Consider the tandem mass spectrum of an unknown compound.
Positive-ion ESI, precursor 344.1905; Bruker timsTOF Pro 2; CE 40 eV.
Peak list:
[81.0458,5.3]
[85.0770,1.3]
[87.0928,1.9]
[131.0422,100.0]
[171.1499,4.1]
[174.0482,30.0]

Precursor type [M+H]+; M(neutral) = 344.1905 - 1.0073 = 343.1832 Da.
Taking C15H23F2N5O2 from the 33 candidates at 10 ppm (+3.6 ppm error, RDBE 6).
Product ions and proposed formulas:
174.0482 C6H6F2N3O+, loss of C9H18N2O
171.1499 C9H19N2O+, loss of C6H5F2N3O
131.0422 C5H5F2N2+, loss of C10H19N3O2
The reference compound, CC(C)(C)C(=O)N1CCN(C(=O)NCc2nccn2C(F)F)CC1, has the formula C15H23F2N5O2.
